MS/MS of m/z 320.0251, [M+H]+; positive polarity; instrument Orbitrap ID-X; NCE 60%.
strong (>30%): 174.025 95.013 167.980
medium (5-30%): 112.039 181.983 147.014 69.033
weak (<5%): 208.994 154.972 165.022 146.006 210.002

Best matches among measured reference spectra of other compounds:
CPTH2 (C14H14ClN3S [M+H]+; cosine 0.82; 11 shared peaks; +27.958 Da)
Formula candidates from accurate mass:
C14H10ClN3O2S (-1.3 ppm), C6H12Cl2FN7OS (-2.2 ppm), C14H7ClF5N (-2.8 ppm), C15H2F5N3 (+2.9 ppm); 39 CHNOPSFCl formulas within 5 ppm
Write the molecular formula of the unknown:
C14H10ClN3O2S
IHD?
11
Please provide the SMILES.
c1(C(=O)NNc2nc(-c3ccc(Cl)cc3)cs2)ccco1
